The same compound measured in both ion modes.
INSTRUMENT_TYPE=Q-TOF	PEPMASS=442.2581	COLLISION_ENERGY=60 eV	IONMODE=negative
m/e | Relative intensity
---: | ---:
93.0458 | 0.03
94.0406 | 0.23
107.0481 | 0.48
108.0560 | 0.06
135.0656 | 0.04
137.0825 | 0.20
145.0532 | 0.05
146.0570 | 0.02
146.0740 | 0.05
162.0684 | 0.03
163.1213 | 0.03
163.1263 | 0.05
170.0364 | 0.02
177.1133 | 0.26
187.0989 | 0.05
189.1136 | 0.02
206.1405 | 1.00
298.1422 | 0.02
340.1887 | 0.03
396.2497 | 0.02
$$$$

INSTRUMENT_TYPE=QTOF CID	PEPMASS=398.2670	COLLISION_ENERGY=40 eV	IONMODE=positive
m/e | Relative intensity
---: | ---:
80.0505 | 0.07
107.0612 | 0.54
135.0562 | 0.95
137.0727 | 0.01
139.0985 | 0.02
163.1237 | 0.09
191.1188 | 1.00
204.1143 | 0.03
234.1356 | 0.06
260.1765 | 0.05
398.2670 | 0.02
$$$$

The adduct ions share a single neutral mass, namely 397.2599 from 442.2581 as [M+HCOO]-; 397.2597 from 398.2670 as [M+H]+.
- Formula: C21H31N7O
- Fragmentation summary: from the [M+HCOO]- precursor, 206.1405 C10H16N5-, 177.1133 C9H13N4-, 137.0825 C6H9N4-, 108.0560 C5H6N3-, 94.0406 C4H4N3-
- Structure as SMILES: CCC(C)n1ncc(C(=O)N2CCC(N(C)Cc3nccc(N)n3)C2)c1C1CC1
